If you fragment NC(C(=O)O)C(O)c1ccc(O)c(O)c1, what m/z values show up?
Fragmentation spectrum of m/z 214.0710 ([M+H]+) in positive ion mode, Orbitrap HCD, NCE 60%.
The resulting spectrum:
strong (>30%): 89.038 [C7H5+] 104.049 [C7H6N+] 135.044 [C8H7O2+]
medium (5-30%): 63.023 [C5H3+] 79.054 [C6H7+] 95.049 [C6H7O+] 107.049 [C7H7O+] 117.033 [C8H5O+] 123.044 [C7H7O2+] 132.044 [C8H6NO+]
weak (<5%): 77.038 [C6H5+] 105.033 [C7H5O+] 106.065 [C7H8N+]
